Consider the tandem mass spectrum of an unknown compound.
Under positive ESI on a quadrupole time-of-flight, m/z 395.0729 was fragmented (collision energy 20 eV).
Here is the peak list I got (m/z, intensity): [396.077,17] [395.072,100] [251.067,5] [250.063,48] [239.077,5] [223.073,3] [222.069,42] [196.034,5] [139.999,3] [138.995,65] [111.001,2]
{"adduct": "[M+H]+", "neutral_mass": "394.0651", "precursor_ion": "C19H18Cl2FN2O2+", "formula": "C19H17Cl2FN2O2", "rdbe": "11", "smiles": "O=C(Nc1ccc(F)c(Cl)c1)C1CCN(C(=O)c2ccc(Cl)cc2)CC1"}
